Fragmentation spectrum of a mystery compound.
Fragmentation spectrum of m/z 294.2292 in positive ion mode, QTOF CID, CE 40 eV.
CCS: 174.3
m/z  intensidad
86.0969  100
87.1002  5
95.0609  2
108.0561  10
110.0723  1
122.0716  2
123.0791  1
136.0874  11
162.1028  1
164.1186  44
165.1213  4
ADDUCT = [M+H]+
FORMULA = C15H27N5O
SMILES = CCN(CC)CC(=O)NC1CCCN(c2cnn(C)c2)C1
NAME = 2-(diethylamino)-N-[1-(1-methyl-1H-pyrazol-4-yl)piperidin-3-yl]acetamide
